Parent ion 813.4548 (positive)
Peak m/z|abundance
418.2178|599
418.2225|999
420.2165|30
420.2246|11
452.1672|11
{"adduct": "[2M+Na]+", "formula": "C22H29N5O2", "precursor_ion": "C44H58N10NaO4+", "fragments": "418.2225 C22H29N5NaO2+", "instrument": "Bruker timsTOF Pro 2", "collision_energy": "20 eV", "ccs": "276.1"}
